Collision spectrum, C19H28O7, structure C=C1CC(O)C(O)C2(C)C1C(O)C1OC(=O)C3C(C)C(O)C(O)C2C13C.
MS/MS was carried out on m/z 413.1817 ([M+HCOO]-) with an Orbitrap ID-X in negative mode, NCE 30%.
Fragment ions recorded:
44.998 | 39 CHO2-; 205.122 | 2 C13H17O2-; 313.143 | 3 C19H21O4-; 331.153 | 29 C19H23O5-; 349.163 | 20 C19H25O6-; 365.158 | 42; 367.174 | 100 C19H27O7-
